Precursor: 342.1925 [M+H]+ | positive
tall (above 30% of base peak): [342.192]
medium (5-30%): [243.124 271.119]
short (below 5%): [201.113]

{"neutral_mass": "341.1852", "candidate_formulas": "C18H23N5O2 (+0.1 ppm), C18H31NOS2 (+1.5 ppm), C13H24ClN9 (+2.6 ppm), C13H23F4N5O (+4.0 ppm); 16 CHNOPSFCl formulas within 5 ppm", "formula": "C18H23N5O2", "precursor_ion": "C18H24N5O2+", "fragments": "271.119 C14H15N4O2+, 243.124 C13H15N4O+", "rdbe": "10", "smiles": "O=C(C1CN(c2nccn3nc(C4CC4)cc23)CCO1)N1CCCC1", "name": "4-{2-cyclopropylpyrazolo[1,5-a]pyrazin-4-yl}-2-(pyrrolidine-1-carbonyl)morpholine", "instrument": "Orbitrap ID-X", "collision_energy": "NCE 20"}
